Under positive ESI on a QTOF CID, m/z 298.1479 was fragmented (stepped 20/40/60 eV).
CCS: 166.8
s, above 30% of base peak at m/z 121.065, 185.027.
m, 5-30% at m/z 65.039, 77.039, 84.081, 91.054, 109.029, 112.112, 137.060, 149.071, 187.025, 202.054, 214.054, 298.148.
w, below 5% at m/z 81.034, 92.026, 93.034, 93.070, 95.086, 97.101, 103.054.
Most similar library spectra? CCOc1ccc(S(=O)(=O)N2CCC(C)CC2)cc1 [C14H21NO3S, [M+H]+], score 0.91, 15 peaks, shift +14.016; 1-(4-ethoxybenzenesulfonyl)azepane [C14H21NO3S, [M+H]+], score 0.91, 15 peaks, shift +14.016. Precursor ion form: [M+H]+. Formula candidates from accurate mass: C8H23N7OS2 (+0.2 ppm), C10H18F3N5O2 (-2.1 ppm), C15H23NO3S (+2.6 ppm), C13H25F2NS2 (+3.3 ppm); 19 CHNOPSFCl formulas within 10 ppm. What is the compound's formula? C15H23NO3S. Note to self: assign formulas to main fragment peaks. 185.027 C8H9O3S+; 121.065 C8H9O+; 77.039 C6H5+. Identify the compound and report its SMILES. CCOc1ccc(S(=O)(=O)N2CCCCC2CC)cc1.
